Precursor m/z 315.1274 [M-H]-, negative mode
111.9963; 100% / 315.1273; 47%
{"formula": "C18H21ClN2O", "smiles": "CC(C)(C)C(Cc1ccccc1)NC(=O)c1ccncc1Cl", "instrument": "Bruker timsTOF Pro 2", "collision_energy": "20 eV", "ccs": "175.1"}
